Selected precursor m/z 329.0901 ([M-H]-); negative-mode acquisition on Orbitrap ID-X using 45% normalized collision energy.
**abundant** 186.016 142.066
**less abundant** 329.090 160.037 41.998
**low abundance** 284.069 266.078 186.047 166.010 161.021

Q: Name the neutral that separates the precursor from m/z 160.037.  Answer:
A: C11H7NO
Q: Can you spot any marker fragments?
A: 41.998 = cyanate
Q: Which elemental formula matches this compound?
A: C18H13F3N2O
Q: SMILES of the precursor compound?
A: Cc1nc2ccccc2cc1C(=O)Nc1ccc(C(F)(F)F)cc1
